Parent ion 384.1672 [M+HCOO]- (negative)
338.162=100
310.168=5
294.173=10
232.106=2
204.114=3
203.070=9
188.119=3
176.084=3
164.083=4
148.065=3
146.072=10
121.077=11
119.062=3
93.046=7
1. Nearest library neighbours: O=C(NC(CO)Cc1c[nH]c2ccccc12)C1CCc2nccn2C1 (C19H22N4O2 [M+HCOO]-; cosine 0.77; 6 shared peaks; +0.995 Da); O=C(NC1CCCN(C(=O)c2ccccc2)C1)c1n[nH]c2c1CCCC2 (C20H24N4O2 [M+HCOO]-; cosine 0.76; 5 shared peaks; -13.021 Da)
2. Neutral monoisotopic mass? 339.1695
3. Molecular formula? C18H21N5O2
4. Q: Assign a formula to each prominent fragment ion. 338.162 C18H20N5O2-, 294.173 C17H20N5-, 121.077 C7H9N2-
5. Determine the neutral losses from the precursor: CH2O2 (formic acid from the adduct) to 338.162
6. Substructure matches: amide, lactam, pyridine, pyrazole
7. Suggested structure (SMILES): O=C(NC1CCCN(c2cccnc2)C1=O)c1[nH]nc2c1CCCC2
8. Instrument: Bruker timsTOF Pro 2
9. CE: 20/40/60 eV combined
10. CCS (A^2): 264.8
